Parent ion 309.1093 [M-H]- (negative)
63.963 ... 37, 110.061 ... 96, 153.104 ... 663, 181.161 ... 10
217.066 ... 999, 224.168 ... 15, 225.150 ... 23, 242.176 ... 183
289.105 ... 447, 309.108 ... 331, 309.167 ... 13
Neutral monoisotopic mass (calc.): 310.1163. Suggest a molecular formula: C12H20F2N2O3S. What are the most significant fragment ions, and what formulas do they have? 289.105 C12H18FN2O3S-; 217.066 C8H13N2O3S-; 110.061 C6H8NO-; 63.963 O2S-. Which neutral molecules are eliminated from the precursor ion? FH (hydrogen fluoride) to 289.105. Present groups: sulfonamide. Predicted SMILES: CC(Cc1c(C)noc1C)NS(=O)(=O)CCC(C)(F)F. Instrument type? Bruker timsTOF Pro 2. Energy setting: 20/40/60 eV combined. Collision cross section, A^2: 174.8.
